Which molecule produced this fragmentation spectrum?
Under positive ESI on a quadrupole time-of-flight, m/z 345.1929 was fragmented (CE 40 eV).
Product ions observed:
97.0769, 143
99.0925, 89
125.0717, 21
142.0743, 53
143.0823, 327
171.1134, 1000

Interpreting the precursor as [M+H]+ gives M = 345.1929 - 1.0073, i.e. 344.1856 Da.
10 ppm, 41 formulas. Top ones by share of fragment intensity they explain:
C15H25FN4O4 -1.0 ppm, 100%
C18H24N4O3 +2.3 ppm, 100%
C16H29N2O4P -2.5 ppm, 100%
C17H29ClN2O3 -3.0 ppm, 100%
Equal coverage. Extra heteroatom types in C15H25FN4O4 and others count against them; C18H24N4O3 stands (+2.3 ppm, RDBE 9).
Fragment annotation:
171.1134 C8H15N2O2+, loss of C10H10N2O
143.0823 C6H11N2O2+, loss of C12H14N2O
142.0743 C6H10N2O2+, loss of C12H15N2O
99.0925 C5H11N2+, loss of C13H14N2O3
97.0769 C5H9N2+, loss of C13H16N2O3
Substructure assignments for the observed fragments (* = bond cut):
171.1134 *CN1CCN(C(=O)OCC)CC1
99.0925 *CN1CCN(*)CC1
97.0769 *CN1CCN(*)CC1
Output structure CCOC(=O)N1CCN(Cc2nnc(Cc3ccccc3C)o2)CC1, formula C18H24N4O3.
